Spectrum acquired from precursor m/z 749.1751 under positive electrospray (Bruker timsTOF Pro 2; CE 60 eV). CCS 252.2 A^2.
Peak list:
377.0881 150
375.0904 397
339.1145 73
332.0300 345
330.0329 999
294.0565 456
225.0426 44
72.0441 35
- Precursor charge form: [2M+H]+
- Empirical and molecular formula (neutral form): C19H16ClFN2O3
- Annotated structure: Cc1c(C(=O)Nc2cc(C(=O)N(C)C)ccc2Cl)oc2c(F)cccc12
